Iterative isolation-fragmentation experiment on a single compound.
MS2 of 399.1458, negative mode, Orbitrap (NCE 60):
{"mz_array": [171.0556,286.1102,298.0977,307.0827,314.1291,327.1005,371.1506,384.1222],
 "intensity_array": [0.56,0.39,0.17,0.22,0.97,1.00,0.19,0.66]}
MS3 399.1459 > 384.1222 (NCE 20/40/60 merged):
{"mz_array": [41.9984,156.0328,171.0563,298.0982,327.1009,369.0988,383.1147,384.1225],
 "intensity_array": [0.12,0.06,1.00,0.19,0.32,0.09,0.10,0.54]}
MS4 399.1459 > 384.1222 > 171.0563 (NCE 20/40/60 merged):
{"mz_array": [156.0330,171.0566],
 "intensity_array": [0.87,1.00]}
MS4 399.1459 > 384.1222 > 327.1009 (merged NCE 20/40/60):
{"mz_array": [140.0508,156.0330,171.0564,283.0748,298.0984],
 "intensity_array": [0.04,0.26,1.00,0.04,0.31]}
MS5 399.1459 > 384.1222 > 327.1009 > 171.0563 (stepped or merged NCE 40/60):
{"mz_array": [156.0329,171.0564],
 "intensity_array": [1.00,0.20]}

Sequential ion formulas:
C23H19N4O3- -(CH3)-> C22H16N4O3-
Question: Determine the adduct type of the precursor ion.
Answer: [M-H]-
Question: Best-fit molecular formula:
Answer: C23H20N4O3
Question: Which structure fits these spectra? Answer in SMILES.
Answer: CN1C(=O)C(c2c(-c3ccccc3)[nH]c3c2c(=O)n(C)c(=O)n3C)c2ccccc21
